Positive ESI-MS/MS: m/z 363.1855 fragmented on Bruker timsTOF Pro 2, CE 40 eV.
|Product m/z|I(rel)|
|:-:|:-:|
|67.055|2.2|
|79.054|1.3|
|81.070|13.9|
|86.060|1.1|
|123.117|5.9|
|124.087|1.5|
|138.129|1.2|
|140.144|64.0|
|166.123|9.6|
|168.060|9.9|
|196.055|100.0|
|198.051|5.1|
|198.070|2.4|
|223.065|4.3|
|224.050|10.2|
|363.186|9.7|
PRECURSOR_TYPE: [M+H]+
Exact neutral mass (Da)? 362.1776
Precursor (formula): C18H27N4O2S+
Give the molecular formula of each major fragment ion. 196.055 C8H10N3OS+, 140.144 C9H18N+, 81.070 C6H9+
Identify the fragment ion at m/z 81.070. C6H9+
Lost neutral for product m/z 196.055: C10H17NO
Identify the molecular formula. C18H26N4O2S
Calc. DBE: 8
Functional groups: amide, urea, piperidine, thiazole
Compound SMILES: O=C1NCCCN1c1nc(CC(=O)N2CCCC3CCCCC32)cs1
